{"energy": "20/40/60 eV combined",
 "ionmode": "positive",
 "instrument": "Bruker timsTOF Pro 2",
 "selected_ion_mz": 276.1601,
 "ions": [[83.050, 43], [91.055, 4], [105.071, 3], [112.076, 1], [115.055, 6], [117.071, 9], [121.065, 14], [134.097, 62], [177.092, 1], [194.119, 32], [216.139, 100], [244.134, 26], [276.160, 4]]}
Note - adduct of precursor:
[M+H]+
What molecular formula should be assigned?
C16H21NO3
Interpreted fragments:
244.134 C15H18NO2+; 216.139 C14H18NO+; 194.119 C11H16NO2+; 134.097 C9H12N+; 121.065 C8H9O+; 117.071 C9H9+; 115.055 C9H7+; 83.050 C5H7O+
Proposed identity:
methyl 2-methyl-3-[(2-methylcyclopropyl)formamido]-2-phenylpropanoate
SMILES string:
COC(=O)C(C)(CNC(=O)C1CC1C)c1ccccc1
